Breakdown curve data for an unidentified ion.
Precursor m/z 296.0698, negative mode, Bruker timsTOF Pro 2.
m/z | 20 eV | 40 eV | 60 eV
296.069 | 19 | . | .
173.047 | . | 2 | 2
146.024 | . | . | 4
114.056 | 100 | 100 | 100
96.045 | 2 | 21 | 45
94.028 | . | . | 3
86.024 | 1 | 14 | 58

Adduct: [M-H]-
Fragments: 114.056 C5H8NO2-, 96.045 C5H6NO-, 86.024 C3H4NO2-
Formula: C14H16ClNO4
Smiles: COc1ccc(CC(=O)NC2(C(=O)O)CCC2)c(Cl)c1
